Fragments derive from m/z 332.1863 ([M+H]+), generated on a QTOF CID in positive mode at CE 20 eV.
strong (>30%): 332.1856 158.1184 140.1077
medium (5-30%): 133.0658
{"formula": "C19H25NO4", "smiles": "O=C(O)CCC1CCCCN1C(=O)CC1CCOc2ccccc21"}
